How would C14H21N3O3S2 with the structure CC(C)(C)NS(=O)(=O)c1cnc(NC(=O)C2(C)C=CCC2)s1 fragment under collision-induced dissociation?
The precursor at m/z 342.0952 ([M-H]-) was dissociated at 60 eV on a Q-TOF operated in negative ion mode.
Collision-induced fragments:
63.9640,71; 81.0099,11; 81.9759,33; 95.9789,100; 97.9707,10; 136.0436,54; 147.0150,9; 149.0716,17
